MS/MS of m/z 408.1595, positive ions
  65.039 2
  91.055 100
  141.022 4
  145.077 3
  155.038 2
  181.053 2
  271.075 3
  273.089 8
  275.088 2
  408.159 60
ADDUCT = [M+H]+
CANDIDATE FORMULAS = C16H23F6NO4 (-2.2 ppm), C22H22ClN5O (+2.3 ppm), C11H24F3N7O4S (-9.9 ppm), C16H24ClF6N3 (-10.0 ppm); 137 CHNOPSFCl formulas within 10 ppm
FORMULA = C22H22ClN5O
FRAGMENTS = 273.089 C14H14ClN4+; 271.075 C14H12ClN4+; 141.022 C6H6ClN2+; 91.055 C7H7+
DIAGNOSTIC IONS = 91.055 = benzyl/tropylium
SMILES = O=C(NCc1ccccc1)c1cc(N2CCN(c3ccc(Cl)cn3)CC2)ccn1
INSTRUMENT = Bruker timsTOF Pro 2
COLLISION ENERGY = stepped 20/40/60 eV
CCS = 208.0
